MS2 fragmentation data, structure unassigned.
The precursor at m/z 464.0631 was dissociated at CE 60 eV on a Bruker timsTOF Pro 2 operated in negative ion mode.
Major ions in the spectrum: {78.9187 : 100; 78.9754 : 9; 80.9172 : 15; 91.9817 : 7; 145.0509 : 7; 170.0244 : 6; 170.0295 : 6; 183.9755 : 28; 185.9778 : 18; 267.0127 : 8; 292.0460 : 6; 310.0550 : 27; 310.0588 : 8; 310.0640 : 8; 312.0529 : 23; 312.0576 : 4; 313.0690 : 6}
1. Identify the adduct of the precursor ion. [M-H]-
2. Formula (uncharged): C20H24BrN3O3S
3. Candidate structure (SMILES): Cc1cc(Br)ccc1NC(=O)CN1CCN(S(=O)(=O)Cc2ccccc2)CC1
